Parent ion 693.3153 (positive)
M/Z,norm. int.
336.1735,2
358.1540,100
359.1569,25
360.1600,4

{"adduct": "[2M+Na]+", "formula": "C20H21N3O2", "rdbe": "12", "instrument": "Bruker timsTOF Pro 2", "collision_energy": "40 eV", "ccs": "254.9"}
